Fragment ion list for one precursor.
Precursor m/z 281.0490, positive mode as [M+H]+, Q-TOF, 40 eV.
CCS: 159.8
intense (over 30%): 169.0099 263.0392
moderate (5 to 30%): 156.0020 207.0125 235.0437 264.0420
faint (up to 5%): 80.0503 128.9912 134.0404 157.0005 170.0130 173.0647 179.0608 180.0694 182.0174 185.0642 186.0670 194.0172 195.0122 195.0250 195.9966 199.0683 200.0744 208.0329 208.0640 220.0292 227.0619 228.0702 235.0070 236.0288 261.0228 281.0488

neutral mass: 280.0415
precursor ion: C13H11ClFN2O2+
fragments: 263.0392 C13H9ClFN2O+, 235.0437 C12H9ClFN2+, 207.0125 C10H5ClFN2+
formula: C13H10ClFN2O2
groups: carboxylic acid; benzene ring; pyrazole; aryl fluoride; aryl chloride
smiles: O=C(O)c1nn(-c2cc(Cl)ccc2F)c2c1CCC2
